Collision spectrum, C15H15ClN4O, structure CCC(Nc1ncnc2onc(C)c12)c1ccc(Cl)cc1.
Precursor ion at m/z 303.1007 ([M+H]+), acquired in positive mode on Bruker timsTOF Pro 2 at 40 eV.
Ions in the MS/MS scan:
125.016:100[C7H6Cl+] 107.025:39 151.062:9[C6H7N4O+] 124.051:7 153.047:4[C9H10Cl+] 79.030:3
